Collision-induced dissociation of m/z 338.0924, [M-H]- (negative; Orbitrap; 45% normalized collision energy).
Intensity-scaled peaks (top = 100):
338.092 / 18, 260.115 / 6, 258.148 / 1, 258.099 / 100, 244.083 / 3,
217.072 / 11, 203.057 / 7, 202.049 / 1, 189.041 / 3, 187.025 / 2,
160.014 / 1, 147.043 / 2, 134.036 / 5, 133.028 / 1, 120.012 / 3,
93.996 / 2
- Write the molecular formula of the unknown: C13H17N5O4S
- SMILES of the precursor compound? CC1CN(C(=O)c2cnc3[nH]c(=O)[nH]c3c2)CCN1S(C)(=O)=O
